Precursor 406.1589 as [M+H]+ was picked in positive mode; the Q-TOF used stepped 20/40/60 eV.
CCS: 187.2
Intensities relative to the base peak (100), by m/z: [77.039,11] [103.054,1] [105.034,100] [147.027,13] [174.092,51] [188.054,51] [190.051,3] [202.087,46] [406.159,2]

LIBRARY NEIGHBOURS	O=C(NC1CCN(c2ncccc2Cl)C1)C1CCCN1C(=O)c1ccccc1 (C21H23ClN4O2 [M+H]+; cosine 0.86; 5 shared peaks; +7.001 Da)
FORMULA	C23H23N3O2S
FRAGMENTS	188.054 C11H10NS+, 174.092 C11H12NO+, 105.034 C7H5O+
SMILES	c1sc(C)nc1-c1ccc(CNC(=O)C2CCCN2C(=O)c2ccccc2)cc1
